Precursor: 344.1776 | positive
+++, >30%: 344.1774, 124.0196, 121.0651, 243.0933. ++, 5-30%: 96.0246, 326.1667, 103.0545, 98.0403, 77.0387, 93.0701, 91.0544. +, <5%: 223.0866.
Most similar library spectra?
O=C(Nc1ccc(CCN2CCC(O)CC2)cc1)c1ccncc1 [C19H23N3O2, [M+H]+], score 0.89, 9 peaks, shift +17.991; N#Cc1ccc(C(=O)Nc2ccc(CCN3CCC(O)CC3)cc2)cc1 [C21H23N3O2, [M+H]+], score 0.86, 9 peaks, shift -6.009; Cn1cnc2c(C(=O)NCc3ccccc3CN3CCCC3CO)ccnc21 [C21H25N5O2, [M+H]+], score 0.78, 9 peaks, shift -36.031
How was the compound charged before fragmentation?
[M+H]+
From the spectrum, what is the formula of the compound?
C19H22FN3O2
Which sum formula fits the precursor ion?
C19H23FN3O2+
Note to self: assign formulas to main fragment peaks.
243.0933 C14H12FN2O+; 124.0196 C6H3FNO+; 96.0246 C5H3FN+
Indicative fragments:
91.0544 = benzyl/tropylium; 77.0387 = phenyl
Compound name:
3-fluoro-N-{4-[2-(4-hydroxypiperidin-1-yl)ethyl]phenyl}pyridine-4-carboxamide
SMILES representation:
O=C(Nc1ccc(CCN2CCC(O)CC2)cc1)c1ccncc1F
MS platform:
Bruker timsTOF Pro 2
Which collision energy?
20/40/60 eV combined
CCS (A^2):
187.3
